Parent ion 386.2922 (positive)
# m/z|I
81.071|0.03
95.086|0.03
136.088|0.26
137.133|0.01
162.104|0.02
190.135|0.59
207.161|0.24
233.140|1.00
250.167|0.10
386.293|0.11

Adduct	[M+H]+
Formula	C22H35N5O
Smiles	CCc1cc(N2CCC(NC(=O)NC3CCCCC34CCCC4)CC2)ncn1
Instrument	Bruker timsTOF Pro 2
Collision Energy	40 eV
Ccs	206.4
